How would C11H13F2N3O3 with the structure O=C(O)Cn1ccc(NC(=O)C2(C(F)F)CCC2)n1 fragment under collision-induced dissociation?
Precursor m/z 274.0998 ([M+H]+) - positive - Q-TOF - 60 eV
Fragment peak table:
77.020 43 C3H3F2+
79.030 11 C4H3N2+
81.045 7 C4H5N2+
83.029 6 C5H4F+
85.045 69 C5H6F+
94.040 20 C4H4N3+
95.025 8
96.056 14 C4H6N3+
104.050 6
105.015 21 C4H3F2O+
108.056 7 C5H6N3+
119.061 6
120.056 6
122.035 100 C5H4N3O+
146.073 7
152.045 12 C6H6N3O2+
